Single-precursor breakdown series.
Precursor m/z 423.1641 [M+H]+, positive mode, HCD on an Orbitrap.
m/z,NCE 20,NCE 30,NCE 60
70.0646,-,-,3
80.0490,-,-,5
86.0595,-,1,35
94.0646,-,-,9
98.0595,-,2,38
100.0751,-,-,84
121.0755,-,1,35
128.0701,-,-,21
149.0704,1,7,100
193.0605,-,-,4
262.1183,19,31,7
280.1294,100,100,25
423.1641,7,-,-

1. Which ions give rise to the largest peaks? 262.1183 C13H16N3O3+; 149.0704 C8H9N2O+; 121.0755 C7H9N2+; 100.0751 C5H10NO+; 98.0595 C5H8NO+; 86.0595 C4H8NO+
2. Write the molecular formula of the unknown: C20H21F3N4O3
3. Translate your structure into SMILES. C1CC1c1cc(C(=O)N2CCOCC2)nn1CC(=O)Nc1cccc(C(F)(F)F)c1
